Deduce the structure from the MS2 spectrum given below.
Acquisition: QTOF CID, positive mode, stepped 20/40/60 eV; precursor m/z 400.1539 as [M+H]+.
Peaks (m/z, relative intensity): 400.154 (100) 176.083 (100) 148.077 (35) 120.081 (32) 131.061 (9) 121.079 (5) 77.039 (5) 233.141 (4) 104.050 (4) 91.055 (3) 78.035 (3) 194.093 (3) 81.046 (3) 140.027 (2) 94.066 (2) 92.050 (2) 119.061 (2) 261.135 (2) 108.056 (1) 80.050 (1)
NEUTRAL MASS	399.1462
DIAGNOSTIC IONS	77.039 = phenyl
FORMULA	C20H22ClN5O2
RDBE	12
SMILES	CN(C(=O)c1ccc(N2CCCC2)nn1)C1CCN(c2ccccc2Cl)C1=O
